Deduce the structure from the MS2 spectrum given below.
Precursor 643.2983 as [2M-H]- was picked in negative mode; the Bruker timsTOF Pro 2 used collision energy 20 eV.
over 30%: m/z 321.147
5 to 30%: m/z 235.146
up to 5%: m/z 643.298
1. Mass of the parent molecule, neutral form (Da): 322.1529
2. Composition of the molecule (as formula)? C16H22N2O5
3. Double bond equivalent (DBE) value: 7
4. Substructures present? carboxylic acid, amide, piperidine
5. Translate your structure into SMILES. C1CCOC(CC(=O)N2CCC(c3cc(C(=O)O)on3)CC2)C1
6. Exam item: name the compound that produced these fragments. 3-{1-[2-(oxan-2-yl)acetyl]piperidin-4-yl}-1,2-oxazole-5-carboxylic acid
